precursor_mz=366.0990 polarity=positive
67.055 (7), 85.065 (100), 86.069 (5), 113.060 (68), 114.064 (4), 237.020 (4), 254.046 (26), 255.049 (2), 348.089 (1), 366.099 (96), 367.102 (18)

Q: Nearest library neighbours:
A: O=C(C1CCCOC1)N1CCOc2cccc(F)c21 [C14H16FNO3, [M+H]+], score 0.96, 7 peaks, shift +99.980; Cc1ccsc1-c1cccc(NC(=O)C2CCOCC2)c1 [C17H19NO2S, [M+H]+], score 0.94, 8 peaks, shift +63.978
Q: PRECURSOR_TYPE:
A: [M+H]+
Q: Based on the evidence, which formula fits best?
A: C15H18F3NO4S
Q: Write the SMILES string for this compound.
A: CS(=O)(=O)c1cc(CNC(=O)C2CCOCC2)cc(C(F)(F)F)c1
Q: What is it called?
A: N-{[3-methanesulfonyl-5-(trifluoromethyl)phenyl]methyl}oxane-4-carboxamide
Q: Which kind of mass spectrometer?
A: Bruker timsTOF Pro 2
Q: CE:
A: 20 eV
Q: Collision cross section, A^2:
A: 182.7
